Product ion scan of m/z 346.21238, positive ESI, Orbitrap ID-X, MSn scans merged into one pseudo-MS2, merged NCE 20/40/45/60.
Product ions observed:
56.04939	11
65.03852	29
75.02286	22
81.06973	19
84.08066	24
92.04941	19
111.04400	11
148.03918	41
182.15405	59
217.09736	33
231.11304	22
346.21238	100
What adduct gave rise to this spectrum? [M+H]+. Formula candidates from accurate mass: C19H27N3O3 (-0.4 ppm), C15H31F3NO2P (+1.9 ppm), C16H28FN3O4 (-3.7 ppm); 15 CHNOPSFCl formulas within 5 ppm. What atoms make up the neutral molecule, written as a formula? C19H27N3O3. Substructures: amide; alcohol; tertiary amine; benzene ring; piperidine. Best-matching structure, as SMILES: NC(=O)c1cccc(C(=O)NC2CCN(C3CCCCC3O)CC2)c1.
